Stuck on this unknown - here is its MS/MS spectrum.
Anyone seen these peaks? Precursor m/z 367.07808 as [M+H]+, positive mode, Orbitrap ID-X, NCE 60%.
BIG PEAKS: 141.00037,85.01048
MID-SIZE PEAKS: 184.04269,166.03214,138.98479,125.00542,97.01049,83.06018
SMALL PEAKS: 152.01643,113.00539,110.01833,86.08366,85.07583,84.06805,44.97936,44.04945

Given [M+H]+, one obtains M = 367.07808 - 1.0073 = 366.0708 Da.
The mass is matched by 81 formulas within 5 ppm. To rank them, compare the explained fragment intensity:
C16H18N2O4S2 0.0 ppm, 100%
C14H12F2N6O2S -0.7 ppm, 100%
C11H19ClN6O2S2 +2.3 ppm, 100%
Parsimony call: C16H18N2O4S2 (0.0 ppm, RDBE 9) beats C14H12F2N6O2S, which covers the fragments equally but needs more heteroatom kinds.
Peak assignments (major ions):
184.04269 C8H10NO2S+, loss of C8H9NO2S
166.03214 C8H8NOS+, loss of C8H11NO3S
141.00037 C6H5O2S+, loss of C10H14N2O2S
125.00542 C6H5OS+, loss of C10H14N2O3S
97.01049 C5H5S+, loss of C11H14N2O4S
85.01048 C4H5S+, loss of C12H14N2O4S
83.06018 C4H7N2+, loss of C12H12O4S2
Substructure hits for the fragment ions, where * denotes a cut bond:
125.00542 *Cc1ccsc1C(*)=O
97.01049 *Cc1ccsc1*
85.01048 *c1ccsc1*
83.06018 *N1CCN(*)CC1
Compound: 3-{[4-(benzenesulfonyl)piperazin-1-yl]methyl}thiophene-2-carboxylic acid. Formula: C16H18N2O4S2. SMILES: O=C(O)c1sccc1CN1CCN(S(=O)(=O)c2ccccc2)CC1.
